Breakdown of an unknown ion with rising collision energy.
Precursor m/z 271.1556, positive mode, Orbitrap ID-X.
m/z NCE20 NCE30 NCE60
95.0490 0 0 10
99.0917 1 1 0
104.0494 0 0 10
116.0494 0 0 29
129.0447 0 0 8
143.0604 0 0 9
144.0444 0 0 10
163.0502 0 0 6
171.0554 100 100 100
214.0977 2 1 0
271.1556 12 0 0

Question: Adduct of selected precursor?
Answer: [M+H]+
Question: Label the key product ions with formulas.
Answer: 171.0554 C10H7N2O+; 95.0490 C6H7O+
Question: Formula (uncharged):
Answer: C15H18N4O
Question: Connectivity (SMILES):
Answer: CC1CN(C(=O)c2cnn(-c3ccccc3)c2)CCN1
